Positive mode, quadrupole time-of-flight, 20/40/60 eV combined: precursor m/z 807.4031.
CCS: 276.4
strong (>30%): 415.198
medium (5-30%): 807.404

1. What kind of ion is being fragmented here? [2M+Na]+
2. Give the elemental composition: C20H24N8O
